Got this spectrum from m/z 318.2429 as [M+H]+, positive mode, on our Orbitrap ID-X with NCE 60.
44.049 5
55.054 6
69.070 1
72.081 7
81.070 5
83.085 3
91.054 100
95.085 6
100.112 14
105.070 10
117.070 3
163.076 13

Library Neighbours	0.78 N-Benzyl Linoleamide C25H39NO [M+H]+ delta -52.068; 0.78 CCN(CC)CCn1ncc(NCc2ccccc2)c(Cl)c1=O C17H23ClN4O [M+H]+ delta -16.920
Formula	C20H31NO2
Fragments	163.076 C10H11O2+; 100.112 C6H14N+; 91.054 C7H7+
Class	Benzenoids / Benzene and substituted derivatives
Name	drofenine
Smiles	CCN(CC)CCOC(=O)C(c1ccccc1)C1CCCCC1
